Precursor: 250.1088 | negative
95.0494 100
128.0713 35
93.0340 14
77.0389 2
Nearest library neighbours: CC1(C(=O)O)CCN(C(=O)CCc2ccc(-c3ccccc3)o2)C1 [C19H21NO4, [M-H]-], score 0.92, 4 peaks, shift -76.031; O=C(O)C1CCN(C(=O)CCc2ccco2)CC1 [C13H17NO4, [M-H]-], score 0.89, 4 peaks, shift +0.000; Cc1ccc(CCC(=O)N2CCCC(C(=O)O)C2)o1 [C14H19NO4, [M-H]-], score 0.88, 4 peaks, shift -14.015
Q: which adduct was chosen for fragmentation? [M-H]-
Determine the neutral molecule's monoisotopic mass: 251.1158
Candidate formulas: C13H17NO4 (+1.3 ppm), C11H19F2NOS (+2.1 ppm), C11H14FN5O (-8.6 ppm); 9 CHNOPSFCl formulas within 10 ppm
Top-ranked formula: C13H17NO4
Q: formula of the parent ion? C13H16NO4-
Fragment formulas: 128.0713 C6H10NO2-, 95.0494 C6H7O-, 93.0340 C6H5O-
Anyone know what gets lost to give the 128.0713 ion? C7H6O2
Candidate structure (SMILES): CC1(C(=O)O)CCN(C(=O)CCc2ccco2)C1
MS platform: Bruker timsTOF Pro 2
CE: 40 eV
CCS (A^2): 173.8
